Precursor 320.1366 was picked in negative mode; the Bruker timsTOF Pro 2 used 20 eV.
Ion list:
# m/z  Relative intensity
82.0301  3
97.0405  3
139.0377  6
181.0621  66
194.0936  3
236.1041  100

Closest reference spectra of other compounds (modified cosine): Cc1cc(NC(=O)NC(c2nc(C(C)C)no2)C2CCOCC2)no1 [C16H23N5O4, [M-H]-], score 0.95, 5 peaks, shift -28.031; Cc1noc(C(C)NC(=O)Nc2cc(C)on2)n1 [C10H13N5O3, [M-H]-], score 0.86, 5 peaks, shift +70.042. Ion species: [M-H]-. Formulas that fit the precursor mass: C14H19N5O4 (+0.5 ppm), C14H27NO3S2 (+2.0 ppm), C9H20ClN9O2 (+3.2 ppm), C13H22F2N3O2P (+6.6 ppm); 29 CHNOPSFCl formulas within 10 ppm. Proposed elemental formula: C14H19N5O4. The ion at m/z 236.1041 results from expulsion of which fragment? C3H4N2O. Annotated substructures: urea. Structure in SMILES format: C1CC(C(NC(=O)Nc2cc(C)on2)c2nc(C)no2)CCO1.
